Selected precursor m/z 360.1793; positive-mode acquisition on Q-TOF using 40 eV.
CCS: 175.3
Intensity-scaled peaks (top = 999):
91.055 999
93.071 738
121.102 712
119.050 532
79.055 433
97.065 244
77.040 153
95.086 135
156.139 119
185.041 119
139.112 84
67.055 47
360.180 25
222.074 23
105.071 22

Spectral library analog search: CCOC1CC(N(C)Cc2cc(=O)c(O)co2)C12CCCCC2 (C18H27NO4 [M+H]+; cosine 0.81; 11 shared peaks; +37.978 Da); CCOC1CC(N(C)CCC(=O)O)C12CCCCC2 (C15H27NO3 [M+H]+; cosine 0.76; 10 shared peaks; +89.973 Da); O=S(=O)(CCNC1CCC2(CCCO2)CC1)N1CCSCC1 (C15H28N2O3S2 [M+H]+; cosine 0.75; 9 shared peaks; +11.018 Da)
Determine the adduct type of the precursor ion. [M+H]+
How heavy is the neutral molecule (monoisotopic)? 359.1708
Molecular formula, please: C18H24F3NO3
Structural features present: alcohol, secondary amine, benzene ring, trifluoromethyl
Compound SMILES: OCC(NC1CCC2(CCCO2)CC1)c1ccccc1OC(F)(F)F
Name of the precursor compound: 2-({1-oxaspiro[4.5]decan-8-yl}amino)-2-[2-(trifluoromethoxy)phenyl]ethan-1-ol
